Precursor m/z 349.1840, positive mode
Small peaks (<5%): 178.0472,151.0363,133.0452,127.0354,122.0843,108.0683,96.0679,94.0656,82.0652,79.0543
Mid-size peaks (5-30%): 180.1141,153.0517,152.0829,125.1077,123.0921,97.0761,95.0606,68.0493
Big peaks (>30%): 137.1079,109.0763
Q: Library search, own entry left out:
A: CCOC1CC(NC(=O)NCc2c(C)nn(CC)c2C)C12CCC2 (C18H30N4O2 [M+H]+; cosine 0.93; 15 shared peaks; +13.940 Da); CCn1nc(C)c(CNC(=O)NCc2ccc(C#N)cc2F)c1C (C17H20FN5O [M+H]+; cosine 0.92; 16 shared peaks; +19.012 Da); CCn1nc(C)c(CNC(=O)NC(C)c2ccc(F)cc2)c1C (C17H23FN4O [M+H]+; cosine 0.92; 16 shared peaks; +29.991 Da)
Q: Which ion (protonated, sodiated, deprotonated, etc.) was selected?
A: [M+H]+
Q: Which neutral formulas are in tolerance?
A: C18H22F2N4O (+1.6 ppm), C16H27F2N2O2P (-3.2 ppm), C19H31Cl2F (-5.6 ppm), C20H25FO4 (+8.7 ppm); 45 CHNOPSFCl formulas within 10 ppm
Q: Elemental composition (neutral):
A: C18H22F2N4O
Q: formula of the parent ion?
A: C18H23F2N4O+
Q: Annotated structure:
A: CCn1nc(C)c(CNC(=O)N2CCc3c(F)cc(F)cc3C2)c1C
Q: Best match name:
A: N-[(1-ethyl-3,5-dimethyl-1H-pyrazol-4-yl)methyl]-5,7-difluoro-1,2,3,4-tetrahydroisoquinoline-2-carboxamide
Q: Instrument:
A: Bruker timsTOF Pro 2
Q: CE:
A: 60 eV
Q: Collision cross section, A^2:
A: 183.2
